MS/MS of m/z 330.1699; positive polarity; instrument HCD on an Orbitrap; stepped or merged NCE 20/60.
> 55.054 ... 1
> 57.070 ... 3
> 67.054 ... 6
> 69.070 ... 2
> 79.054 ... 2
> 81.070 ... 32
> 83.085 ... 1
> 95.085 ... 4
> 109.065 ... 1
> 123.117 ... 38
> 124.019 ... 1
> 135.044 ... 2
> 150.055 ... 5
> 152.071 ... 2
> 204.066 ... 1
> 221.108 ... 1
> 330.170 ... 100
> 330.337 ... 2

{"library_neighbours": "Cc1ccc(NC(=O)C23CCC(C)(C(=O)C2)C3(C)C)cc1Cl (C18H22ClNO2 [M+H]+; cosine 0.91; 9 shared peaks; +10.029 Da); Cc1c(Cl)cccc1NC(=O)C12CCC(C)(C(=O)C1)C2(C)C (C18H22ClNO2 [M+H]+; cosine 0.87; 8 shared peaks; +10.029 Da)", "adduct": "[M+H]+", "formula": "C19H23NO4", "smiles": "CC12CCC(C(=O)Nc3ccc4c(c3)OCCO4)(CC1=O)C2(C)C", "name": "N-(2,3-DIHYDRO-1,4-BENZODIOXIN-6-YL)-4,7,7-TRIMETHYL-3-OXOBICYCLO[2.2.1]HEPTANE-1-CARBOXAMIDE"}
